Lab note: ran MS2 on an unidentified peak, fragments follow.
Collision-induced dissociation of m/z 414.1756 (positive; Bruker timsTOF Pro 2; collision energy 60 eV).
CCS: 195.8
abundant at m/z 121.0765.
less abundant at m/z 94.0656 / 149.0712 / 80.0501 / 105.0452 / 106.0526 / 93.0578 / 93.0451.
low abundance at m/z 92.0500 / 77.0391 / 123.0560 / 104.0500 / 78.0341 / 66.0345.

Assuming [M+H]+, subtracting the adduct gives 414.1756 - 1.0073 = 413.1683 Da for the neutral.
10 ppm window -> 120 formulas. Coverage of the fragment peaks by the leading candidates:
C15H23F4N5O4 -0.7 ppm, 100%
C14H24N9O4P -1.4 ppm, 100%
C15H24ClN9O3 -1.8 ppm, 100%
C18H22F3N5O3 +2.1 ppm, 100%
C24H23N5S +2.2 ppm, 100%
Explained-intensity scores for C18H22F3N5O3 and C24H23N5S are indistinguishable; the molecular formula is C18H22F3N5O3 (+2.1 ppm, RDBE 9).
The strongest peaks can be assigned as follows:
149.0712 C8H9N2O+, loss of C10H14F3N3O2
121.0765 C7H9N2+, loss of C11H14F3N3O3
105.0452 C6H5N2+, loss of C12H18F3N3O3
94.0656 C6H8N+, loss of C12H15F3N4O3
93.0451 C5H5N2+, loss of C13H18F3N3O3
What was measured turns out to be COC1(c2nc(CC(F)(F)F)no2)CCN(C(=O)c2cnn(C)c2C2CC2)CC1, i.e. C18H22F3N5O3.
